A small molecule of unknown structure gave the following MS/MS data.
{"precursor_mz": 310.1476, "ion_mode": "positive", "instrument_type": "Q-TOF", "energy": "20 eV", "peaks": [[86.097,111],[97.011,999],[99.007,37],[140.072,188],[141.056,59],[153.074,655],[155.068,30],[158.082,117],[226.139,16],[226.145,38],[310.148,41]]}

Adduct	[M+H]+
Formula	C16H23NO3S
Smiles	CC(C)CC(NC(=O)C1CCC(C(=O)O)C1)c1cccs1
Name	rac-(1R,3S)-3-{[3-methyl-1-(thiophen-2-yl)butyl]carbamoyl}cyclopentane-1-carboxylic acid
